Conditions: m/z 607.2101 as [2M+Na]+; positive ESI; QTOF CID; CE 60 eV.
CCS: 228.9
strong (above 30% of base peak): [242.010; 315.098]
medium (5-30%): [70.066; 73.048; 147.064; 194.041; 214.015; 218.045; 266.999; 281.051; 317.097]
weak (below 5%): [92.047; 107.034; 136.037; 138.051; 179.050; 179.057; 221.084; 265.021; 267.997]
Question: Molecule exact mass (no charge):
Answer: 292.1093
Question: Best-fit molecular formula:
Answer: C11H20N2O5S
Question: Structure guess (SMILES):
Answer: N(CC)(CC)S(=O)(=O)CC(=O)N1CCCC1C(=O)O
Question: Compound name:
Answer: (2R)-1-[2-(diethylsulfamoyl)acetyl]pyrrolidine-2-carboxylic acid
